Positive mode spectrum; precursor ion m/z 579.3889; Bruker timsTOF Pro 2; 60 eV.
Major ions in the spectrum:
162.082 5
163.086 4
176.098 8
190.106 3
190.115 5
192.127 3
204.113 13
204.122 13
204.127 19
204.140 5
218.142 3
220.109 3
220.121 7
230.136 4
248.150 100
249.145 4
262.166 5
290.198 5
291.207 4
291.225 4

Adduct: [2M+H]+
Neutral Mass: 289.1903
Formula: C15H23N5O
Smiles: c1cc[nH]c1-c1nnc(N2CCCOC(C)C2)n1C(C)C
